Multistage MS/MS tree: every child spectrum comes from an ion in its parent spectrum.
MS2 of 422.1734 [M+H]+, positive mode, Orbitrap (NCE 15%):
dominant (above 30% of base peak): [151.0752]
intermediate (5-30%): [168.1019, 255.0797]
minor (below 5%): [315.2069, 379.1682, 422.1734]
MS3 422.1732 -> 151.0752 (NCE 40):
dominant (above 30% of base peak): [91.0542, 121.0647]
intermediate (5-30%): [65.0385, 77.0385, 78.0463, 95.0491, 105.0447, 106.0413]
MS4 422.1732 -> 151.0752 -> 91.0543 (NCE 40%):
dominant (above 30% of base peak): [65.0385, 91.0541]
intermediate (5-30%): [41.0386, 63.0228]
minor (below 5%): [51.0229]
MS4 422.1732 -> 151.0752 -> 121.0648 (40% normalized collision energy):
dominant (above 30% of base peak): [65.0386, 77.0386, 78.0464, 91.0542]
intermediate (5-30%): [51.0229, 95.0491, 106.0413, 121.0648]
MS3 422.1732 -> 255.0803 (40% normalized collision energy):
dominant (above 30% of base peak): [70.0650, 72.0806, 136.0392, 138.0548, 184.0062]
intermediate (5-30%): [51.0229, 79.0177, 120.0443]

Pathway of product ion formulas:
C20H28N3O5S+ -(C11H17N3O3S)-> C9H11O2+ -(C2H4O2)-> C7H7+
C20H28N3O5S+ -(C11H17N3O3S)-> C9H11O2+ -(CH2O)-> C8H9O+
MolecularFormula:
C20H27N3O5S
Enter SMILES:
[nH]1c(C)c(S(=O)(=O)N2CCCC2)c(C)c1C(=O)NCc1cc(OC)ccc1OC
Can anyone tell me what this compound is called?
N-[(2,5-DIMETHOXYPHENYL)METHYL]-3,5-DIMETHYL-4-(PYRROLIDINE-1-SULFONYL)-1H-PYRROLE-2-CARBOXAMIDE
